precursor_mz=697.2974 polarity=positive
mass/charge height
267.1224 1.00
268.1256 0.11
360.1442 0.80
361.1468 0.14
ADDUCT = [2M+Na]+
FORMULA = C18H19N5O2
FRAGMENTS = 360.1442 C18H19N5NaO2+, 267.1224 C13H16N4NaO+
SMILES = COC1CC(c2nc(-c3cccnc3)c[nH]2)N(C(=O)c2ccc[nH]2)C1
INSTRUMENT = Bruker timsTOF Pro 2
COLLISION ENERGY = 60 eV
CCS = 251.8
